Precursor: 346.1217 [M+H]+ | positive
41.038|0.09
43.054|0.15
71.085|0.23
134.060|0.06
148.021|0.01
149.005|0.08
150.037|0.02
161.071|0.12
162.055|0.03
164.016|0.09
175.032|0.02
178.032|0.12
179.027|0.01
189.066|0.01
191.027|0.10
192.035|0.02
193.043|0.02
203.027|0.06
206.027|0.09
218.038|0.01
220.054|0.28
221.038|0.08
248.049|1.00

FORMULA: C17H19N3O3S
FRAGMENTS: 248.049 C11H10N3O2S+, 220.054 C10H10N3OS+, 71.085 C5H11+
SMILES: CCC(CC)C(=O)Nc1nc(-c2ccc3c(c2)NC(=O)CO3)cs1
INSTRUMENT: Orbitrap ID-X
COLLISION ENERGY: NCE 60
